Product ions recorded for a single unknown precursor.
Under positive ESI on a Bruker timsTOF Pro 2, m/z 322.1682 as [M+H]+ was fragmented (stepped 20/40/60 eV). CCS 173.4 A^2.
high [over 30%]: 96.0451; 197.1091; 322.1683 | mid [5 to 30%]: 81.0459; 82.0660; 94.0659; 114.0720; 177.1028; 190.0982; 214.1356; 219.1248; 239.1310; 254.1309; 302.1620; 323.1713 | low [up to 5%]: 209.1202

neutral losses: FH (hydrogen fluoride) to 302.1620
formula: C15H20FN5O2
groups: amide, tertiary amine, pyrrolidine, pyrazole
smiles: Cc1cc(CN2CC(F)CC2CNC(=O)Cn2cccn2)on1
name: N-{[(2S,4S)-4-fluoro-1-[(3-methyl-1,2-oxazol-5-yl)methyl]pyrrolidin-2-yl]methyl}-2-(1H-pyrazol-1-yl)acetamide
